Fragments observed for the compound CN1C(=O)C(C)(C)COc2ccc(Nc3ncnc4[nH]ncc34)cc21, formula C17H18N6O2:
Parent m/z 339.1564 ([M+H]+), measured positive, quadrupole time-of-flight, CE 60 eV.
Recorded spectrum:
120.0442 : 29
185.0703 : 40
198.0738 : 28
211.0737 : 68
212.0806 : 42
226.0745 : 44
253.0841 : 100
268.0710 : 42
Ion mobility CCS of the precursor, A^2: 183.2
